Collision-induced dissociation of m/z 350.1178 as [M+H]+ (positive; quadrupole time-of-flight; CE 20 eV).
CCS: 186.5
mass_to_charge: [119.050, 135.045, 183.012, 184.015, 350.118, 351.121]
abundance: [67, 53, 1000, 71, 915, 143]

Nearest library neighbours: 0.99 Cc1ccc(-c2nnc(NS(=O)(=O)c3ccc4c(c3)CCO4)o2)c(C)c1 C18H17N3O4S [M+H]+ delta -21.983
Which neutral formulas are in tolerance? C13H20FN3O5S (-0.7 ppm), C16H19N3O4S (+2.6 ppm), C15H24ClNO4S (-2.7 ppm); 88 CHNOPSFCl formulas within 10 ppm
Provide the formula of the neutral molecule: C16H19N3O4S
Hydrogen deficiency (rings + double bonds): 9
Output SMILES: O=S(=O)(Nc1nnc(CC2CCCC2)o1)c1ccc2c(c1)CCO2
